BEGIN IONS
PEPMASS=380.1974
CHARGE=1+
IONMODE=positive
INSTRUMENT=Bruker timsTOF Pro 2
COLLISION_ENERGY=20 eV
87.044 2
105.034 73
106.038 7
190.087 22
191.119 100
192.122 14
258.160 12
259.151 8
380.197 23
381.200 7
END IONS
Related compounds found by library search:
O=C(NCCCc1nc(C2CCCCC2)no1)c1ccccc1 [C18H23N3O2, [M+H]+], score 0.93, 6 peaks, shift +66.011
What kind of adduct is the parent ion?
[M+H]+
Calc. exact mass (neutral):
379.1896
Predicted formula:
C22H25N3O3
What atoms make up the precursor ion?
C22H26N3O3+
Fragment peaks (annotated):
191.119 C11H15N2O+, 190.087 C11H12NO2+, 105.034 C7H5O+
Rings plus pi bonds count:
12
Which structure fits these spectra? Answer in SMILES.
c1ccccc1C(=O)NCCCC(=O)Nc1ccc(N2CCCC2=O)c(C)c1
Name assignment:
N-[3-methyl-4-(2-oxopyrrolidin-1-yl)phenyl]-4-(phenylformamido)butanamide
